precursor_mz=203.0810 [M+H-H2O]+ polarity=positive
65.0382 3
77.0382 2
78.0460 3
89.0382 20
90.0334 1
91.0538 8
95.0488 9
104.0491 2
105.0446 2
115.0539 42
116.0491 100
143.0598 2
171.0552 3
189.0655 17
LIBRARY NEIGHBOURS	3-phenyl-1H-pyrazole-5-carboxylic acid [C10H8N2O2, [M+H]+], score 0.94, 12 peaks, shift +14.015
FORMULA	C11H12N2O3
SMILES	O=C(Nc1cccc(C(=O)O)c1)NC1CC1
INSTRUMENT	Orbitrap ID-X
COLLISION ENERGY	NCE 60
